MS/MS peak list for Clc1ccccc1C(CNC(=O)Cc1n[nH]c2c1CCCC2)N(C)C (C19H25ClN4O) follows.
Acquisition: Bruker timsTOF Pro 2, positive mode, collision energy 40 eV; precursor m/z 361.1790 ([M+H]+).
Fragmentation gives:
135.092 100
154.042 13
163.087 61
182.074 2
263.118 3
271.100 6
299.096 11
316.122 2
